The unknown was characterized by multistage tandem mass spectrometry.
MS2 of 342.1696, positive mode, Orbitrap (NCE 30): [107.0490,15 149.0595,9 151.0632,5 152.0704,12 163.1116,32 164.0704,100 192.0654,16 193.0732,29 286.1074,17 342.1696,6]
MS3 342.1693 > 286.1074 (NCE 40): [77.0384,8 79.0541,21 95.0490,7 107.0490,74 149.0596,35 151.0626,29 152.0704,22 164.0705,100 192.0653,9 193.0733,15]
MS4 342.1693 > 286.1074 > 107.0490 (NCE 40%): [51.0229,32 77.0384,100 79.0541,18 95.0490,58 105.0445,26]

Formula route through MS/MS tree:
C20H24NO4+ -(C4H8)-> C16H16NO4+ -(C9H9NO3)-> C7H7O+
{"adduct": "[M+H]+", "formula": "C20H23NO4", "smiles": "CCC(C)c1ccc(OCC(=O)Nc2ccc3c(c2)OCCO3)cc1", "name": "2-(4-sec-butylphenoxy)-N-(2,3-dihydro-1,4-benzodioxin-6-yl)acetamide"}
